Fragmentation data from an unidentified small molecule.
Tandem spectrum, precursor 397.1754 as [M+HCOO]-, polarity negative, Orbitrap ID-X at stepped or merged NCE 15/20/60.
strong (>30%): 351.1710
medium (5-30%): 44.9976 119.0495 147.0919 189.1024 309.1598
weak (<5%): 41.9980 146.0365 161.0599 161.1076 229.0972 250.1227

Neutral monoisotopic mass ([M+HCOO]-): 397.1754 - 44.9982 = 352.1772 Da
Entry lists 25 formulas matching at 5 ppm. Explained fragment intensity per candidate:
C14H21FN8O2 +0.1 ppm, 47%
C15H25N6O2P -1.3 ppm, 47%
C16H25ClN6O -1.8 ppm, 46%
C21H24N2O3 -4.2 ppm, 47%
Fragment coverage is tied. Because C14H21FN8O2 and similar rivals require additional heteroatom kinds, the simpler C21H24N2O3 is chosen (-4.2 ppm; RDBE 11).
Major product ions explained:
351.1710 C21H23N2O3-, loss of formic acid from the adduct (CH2O2)
309.1598 C19H21N2O2-, loss of C3H4O3
189.1024 C11H13N2O-, loss of C11H12O4
161.1076 C10H13N2-, loss of C12H12O5
147.0919 C9H11N2-, loss of C13H14O5
119.0495 C8H7O-, loss of C14H18N2O4
The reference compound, COc1ccc(CCC(=O)Nc2ccc3c(c2)N(C(C)=O)CCC3)cc1, has the formula C21H24N2O3.
